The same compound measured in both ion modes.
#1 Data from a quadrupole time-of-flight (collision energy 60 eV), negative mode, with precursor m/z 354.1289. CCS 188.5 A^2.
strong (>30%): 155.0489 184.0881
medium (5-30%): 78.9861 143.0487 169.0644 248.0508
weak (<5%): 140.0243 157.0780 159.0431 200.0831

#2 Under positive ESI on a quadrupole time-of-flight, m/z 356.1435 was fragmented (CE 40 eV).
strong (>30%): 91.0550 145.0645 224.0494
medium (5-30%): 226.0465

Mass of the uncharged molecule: 355.1362 from 354.1289 as [M-H]-, 355.1362 from 356.1435 as [M+H]+.
{"formula": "C19H21N3O2S", "fragments": "from the [M+H]+ precursor, 91.0550 C7H7+", "smiles": "CCC(Cc1ccccc1)Nc1ncnc2ccc(S(C)(=O)=O)cc12"}
